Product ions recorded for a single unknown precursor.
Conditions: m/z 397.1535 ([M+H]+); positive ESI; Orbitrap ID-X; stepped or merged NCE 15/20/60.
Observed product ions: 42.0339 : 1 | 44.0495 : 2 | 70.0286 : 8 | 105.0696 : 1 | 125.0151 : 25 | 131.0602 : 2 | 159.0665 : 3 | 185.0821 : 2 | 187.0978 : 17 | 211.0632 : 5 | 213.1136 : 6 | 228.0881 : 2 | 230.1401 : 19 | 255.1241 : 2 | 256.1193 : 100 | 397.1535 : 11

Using [M+H]+, the arithmetic 397.1535 - 1.0073 gives 396.1462 Da for M.
69 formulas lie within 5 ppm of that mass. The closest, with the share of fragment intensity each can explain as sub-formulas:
C20H20F4N2O2 +0.3 ppm, 100%
C19H21N6O2P -0.3 ppm, 100%
C20H21ClN6O -0.8 ppm, 100%
Although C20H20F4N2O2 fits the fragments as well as C20H21ClN6O does, the formula is C20H21ClN6O (-0.8 ppm, RDBE 13).
Peak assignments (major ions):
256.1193 C13H14N5O+, loss of C7H8ClN
230.1401 C12H16N5+, loss of C8H6ClNO
213.1136 C12H13N4+, loss of C8H9ClN2O
211.0632 C10H12ClN2O+, loss of C10H10N4
187.0978 C10H11N4+, loss of C10H11ClN2O
125.0151 C7H6Cl+, loss of C13H16N6O; chlorobenzyl
70.0286 C3H4NO+, loss of C17H18ClN5
Formula C20H21ClN6O - structure O=C(NCCn1nc(-c2cnccn2)cc1C1CC1)NCc1ccc(Cl)cc1.
